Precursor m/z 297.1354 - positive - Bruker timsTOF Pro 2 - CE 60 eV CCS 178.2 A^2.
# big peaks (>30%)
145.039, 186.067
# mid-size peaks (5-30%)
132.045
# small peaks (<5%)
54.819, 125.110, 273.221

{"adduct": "[M+H-CH3OH]+", "neutral_mass": "328.1535", "formula": "C17H20N4O3", "smiles": "COC(=O)NC1(C(=O)Nc2ccc(-c3ncc[nH]3)cc2)CCCC1"}
